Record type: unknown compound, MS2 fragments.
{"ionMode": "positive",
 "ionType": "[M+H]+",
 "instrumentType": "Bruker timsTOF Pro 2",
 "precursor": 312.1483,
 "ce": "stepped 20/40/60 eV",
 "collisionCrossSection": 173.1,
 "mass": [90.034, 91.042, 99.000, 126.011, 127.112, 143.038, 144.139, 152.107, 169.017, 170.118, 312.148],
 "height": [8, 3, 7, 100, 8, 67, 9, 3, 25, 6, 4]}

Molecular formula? C15H22ClN3O2
Which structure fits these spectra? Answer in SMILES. O=C(NCCCC1CCCCO1)NCc1ccc(Cl)cn1
